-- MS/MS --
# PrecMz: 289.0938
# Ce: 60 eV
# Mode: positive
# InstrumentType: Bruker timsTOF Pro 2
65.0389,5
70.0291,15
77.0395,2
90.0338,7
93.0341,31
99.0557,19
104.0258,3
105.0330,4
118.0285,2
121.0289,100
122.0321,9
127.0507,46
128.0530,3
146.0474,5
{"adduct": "[M+H]+", "formula": "C13H12N4O4", "precursor_ion": "C13H13N4O4+", "diagnostic_ions": "77.0395 = phenyl", "rdbe": "10", "smiles": "O=C(COc1ccc(-c2nnco2)cc1)N1CCNC1=O"}
